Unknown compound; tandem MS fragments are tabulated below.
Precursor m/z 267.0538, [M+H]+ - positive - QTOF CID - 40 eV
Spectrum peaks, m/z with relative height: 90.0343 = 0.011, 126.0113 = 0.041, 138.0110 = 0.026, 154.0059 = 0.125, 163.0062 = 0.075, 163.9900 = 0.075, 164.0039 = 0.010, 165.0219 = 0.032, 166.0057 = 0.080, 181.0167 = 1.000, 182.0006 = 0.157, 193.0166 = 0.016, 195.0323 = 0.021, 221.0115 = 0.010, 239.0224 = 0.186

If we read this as [M+H]+, the neutral should be 267.0538 - 1.0073 = 266.0465 Da.
Accurate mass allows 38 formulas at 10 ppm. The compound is C12H11ClN2O3 (+2.6 ppm, 8 rings plus double bonds).
My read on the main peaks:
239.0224 C10H8ClN2O3+, loss of ethylene (C2H4)
181.0167 C8H6ClN2O+, loss of C4H6O2
165.0219 C8H6ClN2+, loss of C4H6O3
163.9900 C8H3ClNO+, loss of C4H9NO2
163.0062 C8H4ClN2+, loss of C4H8O3
Observed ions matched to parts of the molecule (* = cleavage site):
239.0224 *OC(=O)Cn1cnc2cc(Cl)ccc2c1=O
181.0167 *n1cnc2cc(Cl)ccc2c1=O
Assigned: ethyl 2-(7-chloro-4-oxo-3,4-dihydroquinazolin-3-yl)acetate / C12H11ClN2O3 / CCOC(=O)Cn1cnc2cc(Cl)ccc2c1=O
